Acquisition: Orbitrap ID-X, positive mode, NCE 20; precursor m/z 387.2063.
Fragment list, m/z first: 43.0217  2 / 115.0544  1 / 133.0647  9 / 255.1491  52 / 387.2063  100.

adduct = [M+H]+
formula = C25H26N2O2
smiles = C12N=C(C(CC)(CC)C3=NC4c5ccccc5CC4O3)OC1Cc1ccccc12
